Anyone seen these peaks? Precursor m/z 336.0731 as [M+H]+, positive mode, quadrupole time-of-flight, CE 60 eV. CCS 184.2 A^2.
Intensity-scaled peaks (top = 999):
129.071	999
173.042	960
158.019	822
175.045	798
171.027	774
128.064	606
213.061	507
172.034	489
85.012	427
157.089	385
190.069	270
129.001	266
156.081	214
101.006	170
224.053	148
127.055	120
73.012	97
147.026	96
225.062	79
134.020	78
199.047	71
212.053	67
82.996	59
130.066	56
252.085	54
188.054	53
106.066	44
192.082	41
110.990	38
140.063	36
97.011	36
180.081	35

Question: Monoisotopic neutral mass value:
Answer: 335.0650
Question: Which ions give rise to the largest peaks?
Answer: 175.045 C10H9NS+, 173.042 C11H9S+, 172.034 C11H8S+, 171.027 C11H7S+, 158.019 C10H6S+
Question: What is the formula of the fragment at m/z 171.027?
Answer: C11H7S+
Question: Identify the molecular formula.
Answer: C16H17NO3S2
Question: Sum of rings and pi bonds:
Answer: 9
Question: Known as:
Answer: N-[3-(3-methylthiophen-2-yl)phenyl]-1,1-dioxo-1lambda6-thiolane-3-carboxamide
Question: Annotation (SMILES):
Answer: Cc1ccsc1-c1cccc(NC(=O)C2CCS(=O)(=O)C2)c1
